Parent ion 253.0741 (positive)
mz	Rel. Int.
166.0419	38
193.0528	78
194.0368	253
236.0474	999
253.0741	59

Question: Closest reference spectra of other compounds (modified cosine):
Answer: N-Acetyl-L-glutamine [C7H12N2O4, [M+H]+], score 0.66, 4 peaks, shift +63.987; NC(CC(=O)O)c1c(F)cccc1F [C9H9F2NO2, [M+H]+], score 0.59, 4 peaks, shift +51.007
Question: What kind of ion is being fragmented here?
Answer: [M+H]+
Question: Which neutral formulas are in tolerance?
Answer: C9H16O6S (+0.3 ppm), C12H13ClN2O2 (+1.1 ppm), C11H13N2O3P (+1.8 ppm), C7H14Cl2N6 (+4.5 ppm), C8H11F3N4S (+4.6 ppm); 10 CHNOPSFCl formulas within 5 ppm
Question: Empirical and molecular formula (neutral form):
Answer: C12H13ClN2O2
Question: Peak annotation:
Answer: 236.0474 C12H11ClNO2+, 194.0368 C10H9ClNO+, 193.0528 C10H10ClN2+, 166.0419 C9H9ClN+
Question: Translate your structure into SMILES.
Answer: COC(=O)C(N)Cc1c[nH]c2c(Cl)cccc12
Question: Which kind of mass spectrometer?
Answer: Orbitrap ID-X
Question: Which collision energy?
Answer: NCE 15%
